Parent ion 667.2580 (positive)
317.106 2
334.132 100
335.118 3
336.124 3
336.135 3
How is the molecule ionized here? [2M+H]+. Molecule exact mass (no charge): 333.1259. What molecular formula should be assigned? C15H19N5O2S. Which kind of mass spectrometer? Bruker timsTOF Pro 2. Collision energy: 20 eV. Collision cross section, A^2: 252.9.
